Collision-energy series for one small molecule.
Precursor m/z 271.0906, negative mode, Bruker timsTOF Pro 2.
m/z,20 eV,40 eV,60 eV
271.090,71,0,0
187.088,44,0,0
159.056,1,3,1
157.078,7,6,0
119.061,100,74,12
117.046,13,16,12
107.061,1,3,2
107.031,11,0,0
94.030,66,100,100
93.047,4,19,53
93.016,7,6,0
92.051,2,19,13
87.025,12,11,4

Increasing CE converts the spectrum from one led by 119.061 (C7H7N2-) to one led by 94.030 (C5H4NO-).
- Adduct: [M-H]-
- Peak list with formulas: 187.088 C11H11N2O-, 119.061 C7H7N2-, 117.046 C7H5N2-, 107.031 C4H5F2O-, 94.030 C5H4NO-, 87.025 C4H4FO-
- Which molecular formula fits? C12H14F2N2O3
- Structure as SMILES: CC1(C(F)F)CN(c2ncccc2C(=O)O)CCO1
